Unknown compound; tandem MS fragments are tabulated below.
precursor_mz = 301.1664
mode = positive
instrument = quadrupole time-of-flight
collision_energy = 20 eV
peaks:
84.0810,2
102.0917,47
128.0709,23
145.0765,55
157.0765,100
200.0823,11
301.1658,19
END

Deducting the [M+H]+ adduct from the precursor gives 301.1664 - 1.0073 = 300.1591 Da.
Mass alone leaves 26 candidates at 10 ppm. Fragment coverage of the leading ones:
C16H20N4O2 +1.7 ppm, 100%
C8H24N6O4S +3.8 ppm, 67%
C9H17FN10O +6.8 ppm, 100%
Tie-break: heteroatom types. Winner C16H20N4O2 (+1.7 ppm, RDBE 9); runner-up C9H17FN10O needs more element kinds.
What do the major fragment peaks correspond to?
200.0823 C11H10N3O+, loss of C5H11NO
157.0765 C10H9N2+, loss of C6H12N2O2
145.0765 C9H9N2+, loss of C7H12N2O2
128.0709 C6H10NO2+, loss of C10H11N3
102.0917 C5H12NO+, loss of C11H9N3O
For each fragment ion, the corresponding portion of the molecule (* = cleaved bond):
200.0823 *C(=O)NCc1ccc(-c2ccn[nH]2)cc1
157.0765 *Cc1ccc(-c2ccn[nH]2)cc1
145.0765 *c1ccc(-c2ccn[nH]2)cc1
128.0709 *C(=O)N1CCOC(C)C1
The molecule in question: 2-methyl-N-{[4-(1H-pyrazol-5-yl)phenyl]methyl}morpholine-4-carboxamide (C16H20N4O2), SMILES CC1CN(C(=O)NCc2ccc(-c3ccn[nH]3)cc2)CCO1.
